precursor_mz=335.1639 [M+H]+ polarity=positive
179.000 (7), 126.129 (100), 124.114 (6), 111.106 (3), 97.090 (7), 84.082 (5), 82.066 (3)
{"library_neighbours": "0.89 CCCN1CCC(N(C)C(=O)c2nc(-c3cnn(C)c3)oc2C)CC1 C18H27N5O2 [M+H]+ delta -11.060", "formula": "C17H23ClN4O", "fragments": "126.129 C8H16N+, 124.114 C8H14N+, 97.090 C6H11N+, 84.082 C5H10N+", "smiles": "CCN1CCC(N(C)C(=O)c2cc3cc(Cl)ccn3n2)C(C)C1", "instrument": "Bruker timsTOF Pro 2", "collision_energy": "40 eV", "ccs": "182.7"}
